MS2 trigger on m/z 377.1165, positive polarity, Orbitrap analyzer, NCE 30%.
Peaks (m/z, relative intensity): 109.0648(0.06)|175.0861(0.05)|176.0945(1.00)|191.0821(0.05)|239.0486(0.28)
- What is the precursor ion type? [M+H]+
- What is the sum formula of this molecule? C18H20N2O5S
- Give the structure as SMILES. COc1ccc(OC)c(S(=O)(=O)Nc2cccc(N3CCCC3=O)c2)c1
